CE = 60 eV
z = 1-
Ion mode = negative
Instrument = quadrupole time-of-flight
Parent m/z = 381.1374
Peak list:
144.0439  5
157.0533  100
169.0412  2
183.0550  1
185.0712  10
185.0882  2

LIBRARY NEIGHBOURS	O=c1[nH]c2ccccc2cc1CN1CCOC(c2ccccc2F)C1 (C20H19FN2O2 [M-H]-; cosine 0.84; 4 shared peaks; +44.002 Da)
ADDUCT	[M-H]-
FORMULA	C22H23ClN2O2
PRECURSOR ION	C22H22ClN2O2-
FRAGMENTS	185.0712 C11H9N2O-, 144.0439 C9H6NO-
GROUPS	tertiary amine, benzene ring, pyridine, morpholine, aryl chloride
SMILES	CC1(C)COC(c2ccccc2Cl)CN1Cc1cc2ccccc2[nH]c1=O
